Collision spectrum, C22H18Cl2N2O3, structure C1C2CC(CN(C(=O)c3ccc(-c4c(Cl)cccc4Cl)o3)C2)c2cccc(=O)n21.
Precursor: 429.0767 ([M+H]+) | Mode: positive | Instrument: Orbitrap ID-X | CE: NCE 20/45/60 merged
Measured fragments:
x: [146.0601,160.0758,174.0915,182.9765,189.1024,217.0972,238.9662,429.0771]
i: [13,37,14,84,22,44,100,45]
